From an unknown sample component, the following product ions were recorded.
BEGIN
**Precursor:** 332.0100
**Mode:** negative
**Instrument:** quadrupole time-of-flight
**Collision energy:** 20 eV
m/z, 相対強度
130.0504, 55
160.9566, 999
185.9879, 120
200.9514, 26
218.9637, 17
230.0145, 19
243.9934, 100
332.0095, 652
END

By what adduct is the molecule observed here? [M-H]-
Empirical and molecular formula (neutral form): C13H13Cl2NO5
Give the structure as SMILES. O=C(O)C1CN(C(=O)COc2ccc(Cl)c(Cl)c2)CCO1
